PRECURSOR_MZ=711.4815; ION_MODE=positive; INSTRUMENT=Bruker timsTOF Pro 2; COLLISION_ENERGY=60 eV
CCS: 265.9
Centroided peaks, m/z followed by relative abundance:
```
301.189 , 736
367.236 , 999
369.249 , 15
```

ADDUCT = [2M+Na]+
FORMULA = C21H32N2O2
FRAGMENTS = 367.236 C21H32N2NaO2+; 301.189 C16H26N2NaO2+
SMILES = CC(C)N(CC1CC2C=CC1C2)C(=O)C1CCN(C(=O)C2CC2)CC1
